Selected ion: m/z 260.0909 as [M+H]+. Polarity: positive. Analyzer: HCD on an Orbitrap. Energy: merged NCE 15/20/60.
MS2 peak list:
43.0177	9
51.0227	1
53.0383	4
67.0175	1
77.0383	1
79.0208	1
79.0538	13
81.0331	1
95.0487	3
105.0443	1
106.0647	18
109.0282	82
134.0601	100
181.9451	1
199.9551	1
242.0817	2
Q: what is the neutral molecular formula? C14H13NO4
Propose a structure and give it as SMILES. Cc1cccc(C(=O)O)c1NC(=O)c1ccoc1C
Structure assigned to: 3-methyl-2-(2-methylfuran-3-amido)benzoic acid
